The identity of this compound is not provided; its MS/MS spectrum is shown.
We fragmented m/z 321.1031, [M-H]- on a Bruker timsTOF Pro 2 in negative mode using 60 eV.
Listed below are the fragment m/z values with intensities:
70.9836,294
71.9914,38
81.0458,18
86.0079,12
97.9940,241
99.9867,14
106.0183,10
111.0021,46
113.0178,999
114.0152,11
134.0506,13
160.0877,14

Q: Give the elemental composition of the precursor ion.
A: C14H17N4O3S-
Q: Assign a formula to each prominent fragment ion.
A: 113.0178 C4H5N2S-; 111.0021 C4H3N2S-
Q: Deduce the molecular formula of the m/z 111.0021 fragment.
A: C4H3N2S-
Q: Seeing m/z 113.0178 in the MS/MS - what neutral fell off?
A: C10H12N2O3
Q: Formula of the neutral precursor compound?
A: C14H18N4O3S
Q: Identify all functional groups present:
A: carboxylic acid; amide; pyrazole; thiazole
Q: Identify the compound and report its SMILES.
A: C(=O)(O)c1csc(CNC(=O)C(C)c2c(C)nn(C)c2C)n1
